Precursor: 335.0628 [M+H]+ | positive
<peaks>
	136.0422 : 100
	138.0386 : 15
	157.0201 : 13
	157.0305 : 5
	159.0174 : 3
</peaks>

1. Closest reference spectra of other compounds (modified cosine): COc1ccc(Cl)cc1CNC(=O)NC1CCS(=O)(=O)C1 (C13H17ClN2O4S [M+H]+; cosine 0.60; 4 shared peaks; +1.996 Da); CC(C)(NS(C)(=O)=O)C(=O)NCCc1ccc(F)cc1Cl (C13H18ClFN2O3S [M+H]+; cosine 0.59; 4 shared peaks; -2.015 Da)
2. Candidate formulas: C13H16ClFN2O3S (+0.3 ppm), C12H13F3N4S2 (+6.4 ppm), C15H14ClF3O3 (-8.5 ppm); 108 CHNOPSFCl formulas within 10 ppm
3. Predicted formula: C13H16ClFN2O3S
4. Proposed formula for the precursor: C13H17ClFN2O3S+
5. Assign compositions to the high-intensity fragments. 136.0422 C4H10NO2S+
6. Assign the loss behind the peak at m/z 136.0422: C9H7ClFNO
7. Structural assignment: O=C(NCCc1c(F)cccc1Cl)N1CCS(=O)(=O)CC1
8. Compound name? N-[2-(2-chloro-6-fluorophenyl)ethyl]-1,1-dioxo-1lambda6-thiomorpholine-4-carboxamide
9. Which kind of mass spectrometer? Bruker timsTOF Pro 2
10. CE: 40 eV
11. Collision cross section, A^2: 167.7
